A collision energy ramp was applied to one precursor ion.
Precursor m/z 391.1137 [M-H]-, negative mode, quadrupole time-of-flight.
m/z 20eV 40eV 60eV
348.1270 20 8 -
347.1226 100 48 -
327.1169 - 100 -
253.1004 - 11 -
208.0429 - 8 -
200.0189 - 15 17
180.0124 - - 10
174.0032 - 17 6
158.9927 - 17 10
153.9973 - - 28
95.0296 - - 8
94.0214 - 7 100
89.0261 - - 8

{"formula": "C19H21FN2O4S", "smiles": "O=C(O)c1ccc(S(=O)(=O)NC2CCN(Cc3ccccc3)CC2)cc1F"}
